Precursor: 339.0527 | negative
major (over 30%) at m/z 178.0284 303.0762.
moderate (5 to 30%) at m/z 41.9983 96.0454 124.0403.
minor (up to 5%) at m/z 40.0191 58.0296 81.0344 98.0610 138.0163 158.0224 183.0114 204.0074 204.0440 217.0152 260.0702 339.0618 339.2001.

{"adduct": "[M+Cl]-", "candidate_formulas": "C13H12F4N2O2 (-0.6 ppm), C8H18FN2O7P (-0.9 ppm), C11H22Cl2O5 (-3.7 ppm); 34 CHNOPSFCl formulas within 5 ppm", "formula": "C13H12F4N2O2", "precursor_ion": "C13H12ClF4N2O2-", "fragments": "303.0762 C13H11F4N2O2-, 178.0284 C7H4F4N-, 124.0403 C6H6NO2-, 96.0454 C5H6NO-, 41.9983 CNO-", "neutral_losses": "ClH (hydrogen chloride) to 303.0762", "diagnostic_ions": "41.9983 = cyanate", "groups": "amide; lactam; benzene ring; trifluoromethyl; aryl fluoride", "smiles": "O=C1CCCC(C(=O)Nc2ccc(F)c(C(F)(F)F)c2)N1", "instrument": "Orbitrap ID-X, MSn scans merged into one pseudo-MS2", "collision_energy": "stepped or merged NCE 15/20/40/60"}
